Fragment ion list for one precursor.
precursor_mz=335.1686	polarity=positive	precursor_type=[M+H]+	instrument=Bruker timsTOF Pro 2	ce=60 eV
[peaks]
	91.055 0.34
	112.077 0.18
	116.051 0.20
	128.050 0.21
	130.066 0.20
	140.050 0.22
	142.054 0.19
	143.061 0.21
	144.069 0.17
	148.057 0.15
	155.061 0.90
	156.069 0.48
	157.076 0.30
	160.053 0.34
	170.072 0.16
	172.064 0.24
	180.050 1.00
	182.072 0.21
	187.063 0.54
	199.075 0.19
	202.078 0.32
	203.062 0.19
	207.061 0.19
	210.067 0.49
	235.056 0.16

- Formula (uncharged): C17H20F2N4O
- SMILES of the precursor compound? Cc1ccccc1-n1ncc(NC(=O)N2CCCCC2)c1C(F)F
